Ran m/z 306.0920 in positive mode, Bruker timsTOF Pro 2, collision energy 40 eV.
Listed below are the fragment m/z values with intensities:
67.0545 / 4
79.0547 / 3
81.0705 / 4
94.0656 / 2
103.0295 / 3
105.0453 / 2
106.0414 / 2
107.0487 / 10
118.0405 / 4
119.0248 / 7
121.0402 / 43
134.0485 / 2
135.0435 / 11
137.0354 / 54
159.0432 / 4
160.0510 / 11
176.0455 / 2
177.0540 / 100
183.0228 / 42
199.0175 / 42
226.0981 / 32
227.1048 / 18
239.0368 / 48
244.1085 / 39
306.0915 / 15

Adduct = [M+H]+
Formula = C14H15N3O3S
Groups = pyridine
Smiles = CS(=O)(=O)c1cc(-c2noc(CC3C=CCC3)n2)ccn1
